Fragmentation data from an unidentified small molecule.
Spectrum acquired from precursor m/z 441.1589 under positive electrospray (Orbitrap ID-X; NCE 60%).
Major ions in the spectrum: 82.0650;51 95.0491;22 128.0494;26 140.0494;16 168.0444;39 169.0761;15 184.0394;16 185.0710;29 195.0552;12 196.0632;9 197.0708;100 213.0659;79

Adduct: [M+H]+
Formula: C22H24N4O4S
Smiles: C1CN(S(=O)(=O)c2cnc3onc(-c4ccccc4)c3c2)CCC1N1CCCCC1=O
